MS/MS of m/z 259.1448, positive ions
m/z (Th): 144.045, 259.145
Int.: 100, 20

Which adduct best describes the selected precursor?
[M+H]+
Possible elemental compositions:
C10H21F3N2S (-0.9 ppm), C15H18N2O2 (+2.7 ppm), C13H23O3P (-3.7 ppm), C12H22ClF3 (+5.1 ppm); 13 CHNOPSFCl formulas within 10 ppm
Which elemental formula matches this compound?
C15H18N2O2
PRECURSOR_FORMULA:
C15H19N2O2+
Connectivity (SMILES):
CC1OCCN(C(=O)c2cccc3[nH]ccc23)C1C
MS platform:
Bruker timsTOF Pro 2
CE:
20 eV
CCS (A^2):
157.5
